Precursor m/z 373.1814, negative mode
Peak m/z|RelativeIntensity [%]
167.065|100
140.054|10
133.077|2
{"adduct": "[M-H]-", "formula": "C18H26N6OS", "precursor_ion": "C18H25N6OS-", "fragments": "167.065 C8H11N2S-, 140.054 C7H10NS-", "smiles": "CC1CCc2nc(NC(=O)Nc3ccn(C4CCN(C)CC4)n3)sc2C1", "instrument": "Bruker timsTOF Pro 2", "collision_energy": "40 eV", "ccs": "198.6"}
